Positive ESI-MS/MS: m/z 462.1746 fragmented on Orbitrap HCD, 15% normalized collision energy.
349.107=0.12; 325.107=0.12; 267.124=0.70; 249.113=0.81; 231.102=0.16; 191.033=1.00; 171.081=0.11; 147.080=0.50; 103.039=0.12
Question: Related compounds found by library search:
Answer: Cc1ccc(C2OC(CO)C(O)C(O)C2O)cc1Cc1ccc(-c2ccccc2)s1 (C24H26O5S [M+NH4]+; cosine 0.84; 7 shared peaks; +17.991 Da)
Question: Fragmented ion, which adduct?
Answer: [M+NH4]+
Question: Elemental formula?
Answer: C24H25FO5S
Question: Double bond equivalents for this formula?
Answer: 12
Question: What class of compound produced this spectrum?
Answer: Organic oxygen compounds > Organooxygen compounds > Carbohydrates and carbohydrate conjugates
Question: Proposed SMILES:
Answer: Cc1ccc(C2OC(CO)C(O)C(O)C2O)cc1Cc1ccc(-c2ccc(F)cc2)s1
Question: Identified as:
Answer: Canagliflozin
